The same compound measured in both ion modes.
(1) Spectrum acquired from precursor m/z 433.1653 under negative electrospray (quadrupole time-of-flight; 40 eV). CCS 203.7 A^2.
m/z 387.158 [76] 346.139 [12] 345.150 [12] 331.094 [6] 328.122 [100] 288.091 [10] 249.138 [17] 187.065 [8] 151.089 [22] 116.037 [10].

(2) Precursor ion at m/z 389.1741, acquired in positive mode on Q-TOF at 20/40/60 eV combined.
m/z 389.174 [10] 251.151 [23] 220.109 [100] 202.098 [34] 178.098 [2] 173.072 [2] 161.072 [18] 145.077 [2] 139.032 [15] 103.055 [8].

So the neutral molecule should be 388.1671 from 433.1653 as [M+HCOO]-, 388.1668 from 389.1741 as [M+H]+.
Formula	C20H25ClN4O2
Fragments	from the [M+HCOO]- precursor, 387.158 C20H24ClN4O2-, 345.150 C18H22ClN4O-, 328.122 C18H19ClN3O-, 288.091 C15H15ClN3O-
Smiles	CC(=O)NCC1CCn2ncc(C(=O)N(C)C(C)c3cccc(Cl)c3)c2C1
